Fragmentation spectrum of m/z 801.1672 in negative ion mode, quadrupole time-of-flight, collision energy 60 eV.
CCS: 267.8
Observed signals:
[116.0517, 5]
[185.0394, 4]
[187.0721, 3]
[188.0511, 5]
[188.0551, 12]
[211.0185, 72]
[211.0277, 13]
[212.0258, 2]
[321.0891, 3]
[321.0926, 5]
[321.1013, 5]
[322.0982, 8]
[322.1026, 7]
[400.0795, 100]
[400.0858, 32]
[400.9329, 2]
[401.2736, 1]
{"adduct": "[2M-H]-", "formula": "C19H19N3O3S2", "smiles": "Cc1nc(Cc2ccccc2)sc1C(=O)Nc1cccc(NS(C)(=O)=O)c1", "name": "2-benzyl-N-(3-methanesulfonamidophenyl)-4-methyl-1,3-thiazole-5-carboxamide"}
